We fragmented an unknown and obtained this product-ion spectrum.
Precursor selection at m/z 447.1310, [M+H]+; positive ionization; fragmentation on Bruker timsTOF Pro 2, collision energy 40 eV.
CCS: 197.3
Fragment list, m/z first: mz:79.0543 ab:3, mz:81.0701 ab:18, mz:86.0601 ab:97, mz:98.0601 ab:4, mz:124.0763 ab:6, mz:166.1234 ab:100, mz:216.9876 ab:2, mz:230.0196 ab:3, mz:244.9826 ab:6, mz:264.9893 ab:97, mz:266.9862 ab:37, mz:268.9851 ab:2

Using [M+H]+, the arithmetic 447.1310 - 1.0073 gives 446.1237 Da for M.
Candidate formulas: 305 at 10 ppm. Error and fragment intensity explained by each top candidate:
C15H26Cl2F2N6OS +0.7 ppm, 99%
C16H18N10O4S +0.9 ppm, 100%
C21H23N2O7P -1.3 ppm, 100%
C23H24ClFN2O2S +1.4 ppm, 100%
Fragment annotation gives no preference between C23H24ClFN2O2S and C16H18N10O4S; C23H24ClFN2O2S is the formula (+1.4 ppm, RDBE 12).
Major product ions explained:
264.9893 C13H7ClFOS+, loss of C10H18N2O
244.9826 C13H6ClOS+, loss of C10H19FN2O
98.0601 C5H8NO+, loss of C18H17ClFNOS
86.0601 C4H8NO+, loss of C19H17ClFNOS
81.0701 C6H9+, loss of C17H16ClFN2O2S
The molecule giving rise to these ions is O=C(NC1CCC(N2CCCC2=O)CC1)c1c(F)cccc1Sc1ccc(Cl)cc1 (C23H24ClFN2O2S).
